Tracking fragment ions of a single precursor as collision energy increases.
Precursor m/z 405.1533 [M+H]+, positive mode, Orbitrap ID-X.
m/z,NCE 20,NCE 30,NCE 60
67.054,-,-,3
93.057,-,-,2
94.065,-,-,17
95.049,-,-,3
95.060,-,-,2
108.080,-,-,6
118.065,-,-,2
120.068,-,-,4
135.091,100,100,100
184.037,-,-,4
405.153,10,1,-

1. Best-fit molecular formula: C20H19F3N4O2
2. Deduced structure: Cc1oc(-c2cccc(C(F)(F)F)c2)nc1C(=O)NC1CCCc2nn(C)cc21
